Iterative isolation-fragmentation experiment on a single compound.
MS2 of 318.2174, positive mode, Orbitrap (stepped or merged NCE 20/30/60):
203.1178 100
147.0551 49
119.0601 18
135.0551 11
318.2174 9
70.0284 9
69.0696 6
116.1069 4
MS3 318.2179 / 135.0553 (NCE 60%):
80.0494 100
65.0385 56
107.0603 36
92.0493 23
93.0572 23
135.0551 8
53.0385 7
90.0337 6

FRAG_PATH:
C18H28N3O2+, minus C11H21NO gives C7H7N2O+
- Identify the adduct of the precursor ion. [M+H]+
- Candidate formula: C18H27N3O2
- SMILES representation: CC1COCCN(C(=O)Nc2ccccc2N2CCCCC2)C1
